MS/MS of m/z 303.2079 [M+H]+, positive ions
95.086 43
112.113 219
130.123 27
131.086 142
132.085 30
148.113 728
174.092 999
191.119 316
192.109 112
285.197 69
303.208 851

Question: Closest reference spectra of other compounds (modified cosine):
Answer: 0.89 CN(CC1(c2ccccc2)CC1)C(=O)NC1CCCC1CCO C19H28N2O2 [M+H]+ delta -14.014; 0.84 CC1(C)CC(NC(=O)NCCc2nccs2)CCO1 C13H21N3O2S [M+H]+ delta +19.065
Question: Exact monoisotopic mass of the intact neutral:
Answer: 302.1994
Question: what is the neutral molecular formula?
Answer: C18H26N2O2
Question: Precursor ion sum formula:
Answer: C18H27N2O2+
Question: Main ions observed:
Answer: 191.119 C11H15N2O+; 174.092 C11H12NO+; 148.113 C10H14N+
Question: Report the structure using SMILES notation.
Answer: O=C(NC1CCCC1CCO)N1CCc2ccccc2CC1
Question: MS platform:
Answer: Bruker timsTOF Pro 2
Question: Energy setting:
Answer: 20 eV
